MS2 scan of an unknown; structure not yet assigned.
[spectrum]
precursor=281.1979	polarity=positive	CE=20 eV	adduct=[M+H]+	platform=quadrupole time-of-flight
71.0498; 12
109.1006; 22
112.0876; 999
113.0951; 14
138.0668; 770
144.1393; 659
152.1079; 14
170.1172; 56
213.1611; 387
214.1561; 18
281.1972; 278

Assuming [M+H]+, what neutral mass results? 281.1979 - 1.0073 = 280.1906 Da.
7 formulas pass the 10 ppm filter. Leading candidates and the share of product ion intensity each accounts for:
C11H25FN4O3 -1.6 ppm, 50%
C14H24N4O2 +2.5 ppm, 100%
C12H29N2O3P -3.4 ppm, 84%
C13H29ClN2O2 -4.0 ppm, 48%
C9H25ClN8 +5.5 ppm, 27%
Consensus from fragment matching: C14H24N4O2 (+2.5 ppm error, RDBE 5).
Can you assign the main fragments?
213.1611 C11H21N2O2+, loss of C3H4N2
170.1172 C9H16NO2+, loss of C5H9N3
144.1393 C8H18NO+, loss of C6H7N3O
138.0668 C6H8N3O+, loss of C8H17NO
112.0876 C5H10N3+, loss of C9H15NO2
Substructures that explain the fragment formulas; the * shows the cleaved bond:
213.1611 *CCNC(=O)NCC1CCOC1C(C)C
170.1172 *C(=O)NCC1CCOC1C(C)C
144.1393 *NCC1CCOC1C(C)C
138.0668 *C(=O)NCCn1cccn1
Our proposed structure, CC(C)C1OCCC1CNC(=O)NCCn1cccn1, matches the formula C14H24N4O2.
